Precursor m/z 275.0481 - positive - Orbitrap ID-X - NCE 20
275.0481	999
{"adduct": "[M+H]+", "candidate_formulas": "C13H10N2O3S (-1.4 ppm), C11H4F2N6O (-2.3 ppm), C10H8F2N2O5 (+2.5 ppm), C8H13F3N2OS2 (-4.8 ppm), C13H8ClFN4 (-4.8 ppm); 26 CHNOPSFCl formulas within 5 ppm", "formula": "C13H10N2O3S"}
